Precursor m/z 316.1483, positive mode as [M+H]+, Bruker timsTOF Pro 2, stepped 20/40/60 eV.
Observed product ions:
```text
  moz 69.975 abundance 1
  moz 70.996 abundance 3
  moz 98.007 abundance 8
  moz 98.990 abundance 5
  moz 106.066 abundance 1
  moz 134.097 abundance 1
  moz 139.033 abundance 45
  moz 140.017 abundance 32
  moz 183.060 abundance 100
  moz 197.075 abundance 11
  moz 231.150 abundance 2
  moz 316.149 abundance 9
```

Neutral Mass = 315.1405
Precursor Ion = C17H22N3OS+
Fragments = 197.075 C9H13N2OS+; 183.060 C8H11N2OS+; 140.017 C6H6NOS+; 139.033 C6H7N2S+; 98.007 C4H4NS+
Formula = C17H21N3OS
Rdbe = 9
Groups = amide; tertiary amine; benzene ring; piperazine; thiazole
Smiles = c1(C2CN(C)CCN2C(=O)c2nc(C)sc2C)ccccc1
